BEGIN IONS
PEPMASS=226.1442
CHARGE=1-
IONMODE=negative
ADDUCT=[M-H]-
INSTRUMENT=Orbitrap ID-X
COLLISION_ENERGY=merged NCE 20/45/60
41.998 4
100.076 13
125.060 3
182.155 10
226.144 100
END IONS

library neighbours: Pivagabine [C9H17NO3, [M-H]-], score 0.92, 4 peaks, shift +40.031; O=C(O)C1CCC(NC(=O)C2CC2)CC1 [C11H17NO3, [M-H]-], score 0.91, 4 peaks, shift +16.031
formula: C12H21NO3
groups: carboxylic acid, amide
smiles: CC(C)(C)C(=O)NC1CCC(C(=O)O)CC1
